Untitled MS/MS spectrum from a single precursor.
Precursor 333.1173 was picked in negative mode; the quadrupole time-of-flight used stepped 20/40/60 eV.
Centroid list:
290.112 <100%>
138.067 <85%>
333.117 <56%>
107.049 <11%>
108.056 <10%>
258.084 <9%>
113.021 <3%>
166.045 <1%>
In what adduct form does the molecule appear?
[M-H]-
The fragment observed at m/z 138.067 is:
C6H8N3O-
From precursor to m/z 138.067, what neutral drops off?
C10H7F2NO
Provide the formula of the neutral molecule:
C16H16F2N4O2
Rings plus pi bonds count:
10
List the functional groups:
methoxy, urea, benzene ring, pyrimidine, aryl fluoride
Translate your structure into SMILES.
COCc1cc(NC(=O)N2CCc3c(F)cc(F)cc3C2)ncn1
